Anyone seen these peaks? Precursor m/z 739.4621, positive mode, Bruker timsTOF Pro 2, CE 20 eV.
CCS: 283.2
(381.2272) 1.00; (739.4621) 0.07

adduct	[2M+Na]+
formula	C20H30N4O2
